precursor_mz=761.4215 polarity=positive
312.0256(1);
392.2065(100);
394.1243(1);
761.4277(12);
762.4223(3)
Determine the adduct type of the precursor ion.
[2M+Na]+
Neutral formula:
C20H27N5O2
MS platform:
Bruker timsTOF Pro 2
CE:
20 eV
Collision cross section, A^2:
224.5
